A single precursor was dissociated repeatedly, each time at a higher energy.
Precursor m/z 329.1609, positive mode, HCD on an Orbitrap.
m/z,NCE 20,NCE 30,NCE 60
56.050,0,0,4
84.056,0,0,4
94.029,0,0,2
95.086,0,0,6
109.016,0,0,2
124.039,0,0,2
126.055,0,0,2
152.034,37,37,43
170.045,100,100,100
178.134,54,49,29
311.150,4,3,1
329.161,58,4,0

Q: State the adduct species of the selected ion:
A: [M+H]+
Q: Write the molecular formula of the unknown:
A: C17H20N4O3
Q: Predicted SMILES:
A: COc1cc[nH]c(=O)c1C(=O)Nc1cc(C2CC3CCC2C3)[nH]n1
Q: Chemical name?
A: N-(5-{bicyclo[2.2.1]heptan-2-yl}-1H-pyrazol-3-yl)-4-methoxy-2-oxo-1,2-dihydropyridine-3-carboxamide
